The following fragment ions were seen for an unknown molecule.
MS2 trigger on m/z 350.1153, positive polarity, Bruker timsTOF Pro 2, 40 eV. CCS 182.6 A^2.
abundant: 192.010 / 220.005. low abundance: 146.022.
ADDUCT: [M+H]+
FORMULA: C14H18F3N3O2S
SMILES: CC(C)(C)NC(=O)CNC(=O)CSc1ccc(C(F)(F)F)cn1
